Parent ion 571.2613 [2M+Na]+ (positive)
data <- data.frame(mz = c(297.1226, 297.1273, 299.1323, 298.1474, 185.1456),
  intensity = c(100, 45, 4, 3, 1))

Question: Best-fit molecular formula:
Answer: C12H22N2O3S
Question: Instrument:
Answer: Bruker timsTOF Pro 2
Question: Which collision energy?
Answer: 20 eV
Question: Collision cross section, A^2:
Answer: 241.0
